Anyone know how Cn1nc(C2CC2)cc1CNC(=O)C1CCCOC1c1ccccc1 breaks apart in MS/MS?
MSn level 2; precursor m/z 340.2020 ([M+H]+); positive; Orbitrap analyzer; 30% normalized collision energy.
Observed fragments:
Peak: 123.0916 / 8 C7H11N2+
Peak: 135.0915 / 100 C8H11N2+
Peak: 145.1011 / 4 C11H13+
Peak: 178.0976 / 14 C9H12N3O+
Peak: 340.2021 / 6 C20H26N3O2+
